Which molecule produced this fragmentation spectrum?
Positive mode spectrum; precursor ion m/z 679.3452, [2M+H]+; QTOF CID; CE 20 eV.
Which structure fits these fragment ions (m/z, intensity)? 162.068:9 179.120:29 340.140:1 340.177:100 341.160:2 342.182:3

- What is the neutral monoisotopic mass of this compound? 339.1695
- Annotated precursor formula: C36H43N10O4+
- Assign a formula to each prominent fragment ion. 340.177 C18H22N5O2+; 179.120 C10H15N2O+; 162.068 C8H8N3O+
- What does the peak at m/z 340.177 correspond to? C18H22N5O2+
- Molecular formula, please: C18H21N5O2
- Rings/DBs: 11
- What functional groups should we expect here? phenol, aniline nitrogen, urea, benzene ring, piperazine, pyrimidine
- Name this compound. N-(2-cyclopropylpyrimidin-5-yl)-4-(4-hydroxyphenyl)piperazine-1-carboxamide
- SMILES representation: O=C(Nc1cnc(C2CC2)nc1)N1CCN(c2ccc(O)cc2)CC1
